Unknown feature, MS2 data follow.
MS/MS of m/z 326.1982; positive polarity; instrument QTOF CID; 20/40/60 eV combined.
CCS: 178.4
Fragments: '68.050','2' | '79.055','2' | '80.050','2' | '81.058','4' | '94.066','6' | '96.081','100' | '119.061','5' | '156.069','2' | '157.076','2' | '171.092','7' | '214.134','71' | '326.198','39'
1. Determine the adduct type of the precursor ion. [M+H]+
2. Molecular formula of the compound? C18H23N5O
3. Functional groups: tertiary amine, benzene ring, piperidine, imidazole
4. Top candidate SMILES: CCCc1noc(CN2CCC(c3nc4ccccc4[nH]3)CC2)n1
